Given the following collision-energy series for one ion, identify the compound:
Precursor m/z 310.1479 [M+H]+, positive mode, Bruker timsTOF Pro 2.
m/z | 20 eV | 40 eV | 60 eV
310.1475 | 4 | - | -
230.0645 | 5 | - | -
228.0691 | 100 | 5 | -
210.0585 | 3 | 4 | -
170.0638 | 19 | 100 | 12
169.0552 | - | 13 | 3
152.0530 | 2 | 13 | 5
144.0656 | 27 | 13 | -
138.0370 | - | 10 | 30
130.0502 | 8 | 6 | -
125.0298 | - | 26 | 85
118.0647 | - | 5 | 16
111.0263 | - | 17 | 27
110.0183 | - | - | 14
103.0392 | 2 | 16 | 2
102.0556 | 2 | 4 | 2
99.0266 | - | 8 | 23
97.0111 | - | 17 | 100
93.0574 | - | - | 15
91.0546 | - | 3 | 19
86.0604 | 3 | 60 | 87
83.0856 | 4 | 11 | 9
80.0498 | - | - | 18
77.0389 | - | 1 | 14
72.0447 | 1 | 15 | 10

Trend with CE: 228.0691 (C10H14NO3S+) dominant early, 97.0111 (C5H5S+) dominant late.
Propose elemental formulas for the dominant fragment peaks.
228.0691 C10H14NO3S+, 170.0638 C8H12NOS+, 169.0552 C8H11NOS+, 152.0530 C8H10NS+, 144.0656 C6H10NO3+, 138.0370 C7H8NS+, 125.0298 C6H7NS+, 118.0647 C8H8N+
Candidate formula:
C16H23NO3S
Structure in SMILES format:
O=C(COC1CCCCC1)N1CCOC(c2cccs2)C1
